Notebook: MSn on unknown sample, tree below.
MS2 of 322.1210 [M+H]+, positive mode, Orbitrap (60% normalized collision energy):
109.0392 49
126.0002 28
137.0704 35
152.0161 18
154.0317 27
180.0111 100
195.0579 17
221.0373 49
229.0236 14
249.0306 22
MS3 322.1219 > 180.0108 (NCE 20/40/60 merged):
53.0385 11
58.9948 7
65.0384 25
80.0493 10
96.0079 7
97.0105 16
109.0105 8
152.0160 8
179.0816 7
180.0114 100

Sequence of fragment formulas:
C15H20N3O3S+ -(C7H14N2O)-> C8H6NO2S+
formula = C15H19N3O3S
smiles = CCn1cc(C(=O)Nc2sc(C)c(C)c2C(=O)OC)c(C)n1
